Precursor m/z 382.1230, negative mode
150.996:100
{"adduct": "[M-H]-", "neutral_mass": "383.1304", "candidate_formulas": "C20H21N3O3S (-0.2 ppm), C12H17N9O6 (+0.3 ppm), C16H24ClF2NO5 (-2.2 ppm), C13H15F6N7 (+2.5 ppm); 59 CHNOPSFCl formulas within 5 ppm", "formula": "C20H21N3O3S", "precursor_ion": "C20H20N3O3S-", "groups": "amide; benzene ring; thiophene; pyrimidine", "smiles": "O=C(NCCn1cnc2ccsc2c1=O)C1(c2ccccc2)CCOCC1", "instrument": "Orbitrap ID-X", "collision_energy": "NCE 30%"}
